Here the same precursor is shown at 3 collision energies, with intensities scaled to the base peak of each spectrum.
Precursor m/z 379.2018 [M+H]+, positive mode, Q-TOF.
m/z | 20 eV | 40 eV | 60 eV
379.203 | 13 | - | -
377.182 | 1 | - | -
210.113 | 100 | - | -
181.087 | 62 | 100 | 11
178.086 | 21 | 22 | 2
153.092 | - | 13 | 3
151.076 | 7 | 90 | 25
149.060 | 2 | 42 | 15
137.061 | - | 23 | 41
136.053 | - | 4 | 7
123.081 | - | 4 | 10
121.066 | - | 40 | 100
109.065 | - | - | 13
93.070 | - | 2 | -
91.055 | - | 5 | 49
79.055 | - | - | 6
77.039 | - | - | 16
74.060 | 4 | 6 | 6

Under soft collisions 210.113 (C11H16NO3+) leads; under hard collisions 121.066 (C8H9O+) leads.
- Suggest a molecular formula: C23H26N2O3
- SMILES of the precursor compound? COCOc1ccc(OC)cc1CN1CC=C(c2c[nH]c3ccccc23)CC1
- What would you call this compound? 3-(1-{[5-methoxy-2-(methoxymethoxy)phenyl]methyl}-1,2,3,6-tetrahydropyridin-4-yl)-1H-indole
